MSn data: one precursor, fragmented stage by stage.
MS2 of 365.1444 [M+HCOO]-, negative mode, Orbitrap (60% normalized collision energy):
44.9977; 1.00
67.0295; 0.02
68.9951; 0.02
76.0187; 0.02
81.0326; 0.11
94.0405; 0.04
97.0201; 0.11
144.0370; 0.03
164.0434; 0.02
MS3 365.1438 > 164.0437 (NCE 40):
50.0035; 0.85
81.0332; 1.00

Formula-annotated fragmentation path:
C14H20F3N4O4- -(C9H15NO4)-> C5H5F3N3-
Q: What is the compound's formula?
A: C13H19F3N4O2
Q: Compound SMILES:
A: CC1(C)CC(NC(=O)Nc2cnn(CC(F)(F)F)c2)CCO1
